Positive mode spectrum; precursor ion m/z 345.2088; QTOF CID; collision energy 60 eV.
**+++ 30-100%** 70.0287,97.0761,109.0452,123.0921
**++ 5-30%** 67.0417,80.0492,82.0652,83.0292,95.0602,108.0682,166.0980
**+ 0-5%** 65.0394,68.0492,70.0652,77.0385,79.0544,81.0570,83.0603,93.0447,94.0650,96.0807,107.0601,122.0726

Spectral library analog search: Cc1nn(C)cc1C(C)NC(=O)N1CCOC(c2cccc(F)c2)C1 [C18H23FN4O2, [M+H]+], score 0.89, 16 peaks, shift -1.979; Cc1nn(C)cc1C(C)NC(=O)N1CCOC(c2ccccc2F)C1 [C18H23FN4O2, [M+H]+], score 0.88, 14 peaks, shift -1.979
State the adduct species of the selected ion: [M+H]+
Formula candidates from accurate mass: C19H25FN4O (+0.8 ppm), C11H29FN6O3S (+2.7 ppm), C16H29FN4OS (-9.0 ppm); 32 CHNOPSFCl formulas within 10 ppm
Which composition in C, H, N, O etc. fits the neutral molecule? C19H25FN4O
What's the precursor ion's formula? C19H26FN4O+
Top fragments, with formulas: 166.0980 C8H12N3O+, 123.0921 C7H11N2+, 109.0452 C7H6F+, 97.0761 C5H9N2+, 82.0652 C5H8N+, 80.0492 C5H6N+, 70.0287 C3H4NO+, 67.0417 C4H5N+
List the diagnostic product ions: 109.0452 = fluorobenzyl
Groups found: urea; benzene ring; pyrazole; aryl fluoride
Putative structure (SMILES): Cc1nn(C)cc1C(C)NC(=O)N(Cc1ccc(F)cc1)CC1CC1
